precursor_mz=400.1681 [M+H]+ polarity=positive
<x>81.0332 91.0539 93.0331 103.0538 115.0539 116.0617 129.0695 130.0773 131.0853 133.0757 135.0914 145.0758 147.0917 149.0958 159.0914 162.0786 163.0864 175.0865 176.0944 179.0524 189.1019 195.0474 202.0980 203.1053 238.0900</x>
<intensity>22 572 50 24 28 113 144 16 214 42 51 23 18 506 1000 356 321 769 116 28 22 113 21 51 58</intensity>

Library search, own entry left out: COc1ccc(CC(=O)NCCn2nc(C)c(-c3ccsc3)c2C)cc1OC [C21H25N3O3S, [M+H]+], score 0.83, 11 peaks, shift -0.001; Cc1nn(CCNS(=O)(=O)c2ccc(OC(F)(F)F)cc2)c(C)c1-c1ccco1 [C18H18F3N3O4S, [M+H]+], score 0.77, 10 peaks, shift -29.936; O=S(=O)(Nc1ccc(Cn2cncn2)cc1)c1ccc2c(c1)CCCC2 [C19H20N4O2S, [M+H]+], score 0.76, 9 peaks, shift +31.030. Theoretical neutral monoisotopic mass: 399.1617. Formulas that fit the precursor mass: C22H18FN7 (+0.1 ppm), C21H25N3O3S (-2.1 ppm), C15H24F3N3O6 (-2.2 ppm), C11H26ClF4N7S (+3.3 ppm), C16H28F2NO6P (-3.5 ppm); 56 CHNOPSFCl formulas within 5 ppm. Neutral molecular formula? C21H25N3O3S. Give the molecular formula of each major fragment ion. 175.0865 C10H11N2O+; 163.0864 C9H11N2O+; 162.0786 C9H10N2O+; 159.0914 C10H11N2+; 91.0539 C7H7+. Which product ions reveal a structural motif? 91.0539 = benzyl/tropylium. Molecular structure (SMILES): Cc1nn(CCNS(=O)(=O)c2ccc3c(c2)CCCC3)c(C)c1-c1ccco1. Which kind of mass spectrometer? Orbitrap ID-X. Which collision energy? NCE 60.
